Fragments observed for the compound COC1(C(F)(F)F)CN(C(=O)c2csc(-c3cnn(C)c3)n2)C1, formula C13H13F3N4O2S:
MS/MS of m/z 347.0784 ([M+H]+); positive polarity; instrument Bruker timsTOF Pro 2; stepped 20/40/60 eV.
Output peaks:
120.056 53
132.056 3
137.017 3 "C6H5N2S+"
164.028 21 "C7H6N3S+"
192.023 100
210.034 6
347.079 49 "C13H14F3N4O2S+"
CCS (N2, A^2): 176.6
